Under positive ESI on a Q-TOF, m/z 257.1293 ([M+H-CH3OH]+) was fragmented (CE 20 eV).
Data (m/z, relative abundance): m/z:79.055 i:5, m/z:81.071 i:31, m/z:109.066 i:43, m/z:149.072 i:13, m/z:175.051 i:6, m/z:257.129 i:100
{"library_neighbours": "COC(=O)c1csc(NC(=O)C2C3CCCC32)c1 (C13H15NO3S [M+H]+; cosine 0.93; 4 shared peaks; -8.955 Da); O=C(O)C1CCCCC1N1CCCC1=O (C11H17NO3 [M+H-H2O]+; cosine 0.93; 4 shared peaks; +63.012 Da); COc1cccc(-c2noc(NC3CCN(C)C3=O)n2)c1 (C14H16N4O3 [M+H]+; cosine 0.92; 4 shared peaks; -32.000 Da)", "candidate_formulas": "C13H21FN2O4 (-1.0 ppm), C16H20N2O3 (+2.9 ppm), C13H24ClF3O (+5.1 ppm); 21 CHNOPSFCl formulas within 10 ppm", "formula": "C16H20N2O3", "smiles": "n1oc(C2(OC)CCCCC2)nc1-c1ccc(OC)cc1"}
